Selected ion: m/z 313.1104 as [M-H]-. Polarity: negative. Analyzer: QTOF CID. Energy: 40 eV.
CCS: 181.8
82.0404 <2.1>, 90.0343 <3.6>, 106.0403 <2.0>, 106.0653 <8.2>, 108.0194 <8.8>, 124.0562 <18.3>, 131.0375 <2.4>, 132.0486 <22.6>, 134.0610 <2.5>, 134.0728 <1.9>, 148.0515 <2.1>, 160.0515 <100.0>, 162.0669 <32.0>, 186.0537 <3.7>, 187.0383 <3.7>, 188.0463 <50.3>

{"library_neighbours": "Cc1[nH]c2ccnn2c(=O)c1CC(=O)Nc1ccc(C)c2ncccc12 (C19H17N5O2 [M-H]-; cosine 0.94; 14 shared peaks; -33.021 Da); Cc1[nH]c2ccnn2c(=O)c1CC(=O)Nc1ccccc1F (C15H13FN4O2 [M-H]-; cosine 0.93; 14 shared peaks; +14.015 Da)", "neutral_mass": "314.1179", "candidate_formulas": "C9H23N4O4PS (-0.3 ppm), C16H15FN4O2 (-0.7 ppm), C13H16F2N4O3 (-4.4 ppm), C11H18N6O3S (+5.0 ppm); 46 CHNOPSFCl formulas within 10 ppm", "formula": "C16H15FN4O2", "fragments": "188.0463 C9H6N3O2-; 162.0669 C8H8N3O-; 160.0515 C8H6N3O-; 124.0562 C7H7FN-; 106.0653 C7H8N-", "smiles": "Cc1cc(F)ccc1NC(=O)Cc1c(C)[nH]c2ccnn2c1=O"}
